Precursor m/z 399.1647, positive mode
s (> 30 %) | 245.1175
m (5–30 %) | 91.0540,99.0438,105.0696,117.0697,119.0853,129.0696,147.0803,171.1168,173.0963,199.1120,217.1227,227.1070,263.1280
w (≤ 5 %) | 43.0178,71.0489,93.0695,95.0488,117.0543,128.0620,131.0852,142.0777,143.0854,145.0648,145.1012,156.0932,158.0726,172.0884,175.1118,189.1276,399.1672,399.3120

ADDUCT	[M+H]+
CANDIDATE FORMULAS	C19H26O9 (-0.7 ppm), C19H25F2N2O3P (+0.8 ppm), C16H18N10O3 (+2.7 ppm), C9H26F3N8O2PS (-3.7 ppm), C13H22ClF3N8O (+4.3 ppm); 65 CHNOPSFCl formulas within 5 ppm
FORMULA	C19H26O9
FRAGMENTS	263.1280 C15H19O4+; 245.1175 C15H17O3+; 173.0963 C12H13O+; 147.0803 C10H11O+; 119.0853 C9H11+
GROUPS	ester, ketone, alcohol, epoxide
SMILES	OC1C2=CC(=O)C3(C(=C)COC(=O)C(O)C(O)CO)OC3C2(C)C(C)CC1O
INSTRUMENT	Orbitrap ID-X
COLLISION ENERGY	NCE 15/20/60 merged
